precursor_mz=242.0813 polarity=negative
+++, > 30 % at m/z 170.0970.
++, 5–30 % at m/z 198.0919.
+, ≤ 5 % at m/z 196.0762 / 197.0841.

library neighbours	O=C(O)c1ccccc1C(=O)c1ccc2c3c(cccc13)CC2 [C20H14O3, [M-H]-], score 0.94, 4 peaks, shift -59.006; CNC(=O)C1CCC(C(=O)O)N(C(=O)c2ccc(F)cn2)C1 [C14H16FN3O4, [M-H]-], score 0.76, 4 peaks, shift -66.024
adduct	[M-H]-
formula	C14H13NO3
fragments	198.0919 C13H12NO-, 170.0970 C12H12N-
neutral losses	CO2 (carbon dioxide) to 198.0919
smiles	Cc1ccc(-n2cc(C(=O)O)ccc2=O)cc1C
instrument	Orbitrap ID-X
collision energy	NCE 30
